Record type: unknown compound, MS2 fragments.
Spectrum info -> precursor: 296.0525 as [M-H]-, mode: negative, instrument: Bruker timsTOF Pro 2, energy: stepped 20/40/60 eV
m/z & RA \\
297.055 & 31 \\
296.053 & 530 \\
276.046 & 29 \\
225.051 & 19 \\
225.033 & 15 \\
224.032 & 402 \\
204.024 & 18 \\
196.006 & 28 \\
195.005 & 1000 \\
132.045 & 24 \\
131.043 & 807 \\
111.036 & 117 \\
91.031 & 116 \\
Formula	C9H13F2N3O4S
Groups	carboxylic acid, sulfonamide, pyrazole
Smiles	CC(C(=O)O)N(C)S(=O)(=O)c1cnn(CC(F)F)c1
Name	2-[N-methyl-1-(2,2-difluoroethyl)-1H-pyrazole-4-sulfonamido]propanoic acid
